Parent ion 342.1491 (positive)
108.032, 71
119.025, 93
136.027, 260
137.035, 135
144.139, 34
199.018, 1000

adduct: [M+H]+
candidate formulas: C15H23N3O4S (+2.6 ppm), C10H24ClN7O2S (+5.1 ppm), C12H27N3O4S2 (-7.3 ppm); 54 CHNOPSFCl formulas within 10 ppm
formula: C15H23N3O4S
precursor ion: C15H24N3O4S+
smiles: CC(C)C1CN(C(=O)Nc2ccc(S(C)(=O)=O)nc2)CCCO1
instrument: Bruker timsTOF Pro 2
collision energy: 40 eV
ccs: 188.3
